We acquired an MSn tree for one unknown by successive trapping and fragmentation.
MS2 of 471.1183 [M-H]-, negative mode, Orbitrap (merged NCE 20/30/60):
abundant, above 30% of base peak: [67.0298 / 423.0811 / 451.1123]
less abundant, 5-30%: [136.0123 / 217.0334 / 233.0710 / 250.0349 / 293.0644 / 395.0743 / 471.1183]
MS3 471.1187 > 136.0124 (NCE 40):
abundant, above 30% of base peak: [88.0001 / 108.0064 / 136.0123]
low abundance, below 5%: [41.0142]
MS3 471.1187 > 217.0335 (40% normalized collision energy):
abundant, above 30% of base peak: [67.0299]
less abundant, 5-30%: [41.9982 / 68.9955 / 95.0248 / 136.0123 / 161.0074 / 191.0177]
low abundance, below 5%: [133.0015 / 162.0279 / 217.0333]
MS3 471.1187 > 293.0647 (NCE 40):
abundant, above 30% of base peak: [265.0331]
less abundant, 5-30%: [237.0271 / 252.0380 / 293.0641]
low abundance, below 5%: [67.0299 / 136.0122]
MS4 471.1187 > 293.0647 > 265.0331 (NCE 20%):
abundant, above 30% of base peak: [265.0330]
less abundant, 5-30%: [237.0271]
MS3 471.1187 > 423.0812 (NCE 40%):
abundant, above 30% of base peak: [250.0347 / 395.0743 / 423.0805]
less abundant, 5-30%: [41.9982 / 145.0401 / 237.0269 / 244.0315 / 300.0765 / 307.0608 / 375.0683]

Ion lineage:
C22H15F4N6O2- -(C19H14FN3O2)-> C3HF3N3-
C22H15F4N6O2- -(C2H5F)-> C20H10F3N6O2-
1. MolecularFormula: C22H16F4N6O2
2. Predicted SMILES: O=C(c1cc(Cc2n[nH]c(=O)c3ccccc23)ccc1F)N1CCn2nc(C(F)(F)F)nc2C1
3. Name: Fluzoparib
